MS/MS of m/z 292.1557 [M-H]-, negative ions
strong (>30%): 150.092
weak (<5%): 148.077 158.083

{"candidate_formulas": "C16H23NO4 (+0.9 ppm), C9H20F5N5 (-3.1 ppm), C17H19N5 (-3.6 ppm), C9H20FN7O3 (+6.2 ppm), C16H24ClN3 (-9.9 ppm); 14 CHNOPSFCl formulas within 10 ppm", "formula": "C16H23NO4", "smiles": "O=C(O)CC1(NC(=O)C2CC3C=CC2CC3)CCOCC1", "instrument": "Bruker timsTOF Pro 2", "collision_energy": "60 eV", "ccs": "173.9"}
